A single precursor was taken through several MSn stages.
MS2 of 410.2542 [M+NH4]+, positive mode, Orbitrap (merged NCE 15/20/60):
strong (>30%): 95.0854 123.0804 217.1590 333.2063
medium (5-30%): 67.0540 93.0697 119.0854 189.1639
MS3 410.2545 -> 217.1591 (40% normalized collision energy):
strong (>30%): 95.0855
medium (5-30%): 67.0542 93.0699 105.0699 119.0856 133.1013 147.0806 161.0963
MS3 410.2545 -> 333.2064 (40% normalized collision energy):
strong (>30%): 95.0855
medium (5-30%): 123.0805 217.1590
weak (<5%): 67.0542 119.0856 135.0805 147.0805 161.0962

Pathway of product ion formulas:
C22H36NO6+ -(C7H15NO5)-> C15H21O+
C22H36NO6+ -(C2H7NO2)-> C20H29O4+
Q: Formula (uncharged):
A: C22H32O6
Q: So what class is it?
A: Lipids and lipid-like molecules > Prenol lipids > Sesquiterpenoids
Q: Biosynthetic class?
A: Terpenoids; Sesquiterpenoids; Eudesmane sesquiterpenoids
Q: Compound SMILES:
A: CC(=O)OC1(C)C(OC(=O)C2(C)OC2C)CCC2(C)CC(=O)C(=C(C)C)CC21
Q: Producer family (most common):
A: Asteraceae
